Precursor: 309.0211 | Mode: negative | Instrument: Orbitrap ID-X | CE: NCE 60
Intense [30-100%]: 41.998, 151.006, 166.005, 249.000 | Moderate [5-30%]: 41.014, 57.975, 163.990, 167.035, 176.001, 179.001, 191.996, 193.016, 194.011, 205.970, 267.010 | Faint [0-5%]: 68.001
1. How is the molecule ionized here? [M-H]-
2. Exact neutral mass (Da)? 310.0291
3. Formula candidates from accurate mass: C11H13Cl2FN2O3 (-1.1 ppm), C12H11ClN4O2S (-2.4 ppm), C13H6N6O2S (+3.5 ppm); 45 CHNOPSFCl formulas within 5 ppm
4. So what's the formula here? C12H11ClN4O2S
5. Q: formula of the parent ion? C12H10ClN4O2S-
6. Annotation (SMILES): c1cc(NC(C)=O)c(-c2n[nH]c(SC)nc2=O)cc1Cl
